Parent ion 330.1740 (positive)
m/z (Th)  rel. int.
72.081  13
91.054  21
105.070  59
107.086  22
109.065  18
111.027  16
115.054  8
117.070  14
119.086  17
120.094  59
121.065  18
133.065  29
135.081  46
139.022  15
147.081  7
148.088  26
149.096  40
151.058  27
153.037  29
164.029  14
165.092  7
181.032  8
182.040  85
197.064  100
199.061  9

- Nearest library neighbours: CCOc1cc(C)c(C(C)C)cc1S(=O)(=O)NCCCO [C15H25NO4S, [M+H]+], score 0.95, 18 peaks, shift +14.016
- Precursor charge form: [M+H]+
- Candidate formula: C16H27NO4S
- Assign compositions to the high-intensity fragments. 197.064 C10H13O2S+; 182.040 C9H10O2S+; 135.081 C9H11O+; 120.094 C9H12+; 105.070 C8H9+
- Annotated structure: CCOc1cc(C)c(C(C)C)cc1S(=O)(=O)NC(CC)CO
- Can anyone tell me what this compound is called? 2-ethoxy-N-(1-hydroxybutan-2-yl)-4-methyl-5-(propan-2-yl)benzene-1-sulfonamide
- Instrument: Bruker timsTOF Pro 2
- Collision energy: 40 eV
- Collision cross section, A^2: 178.8
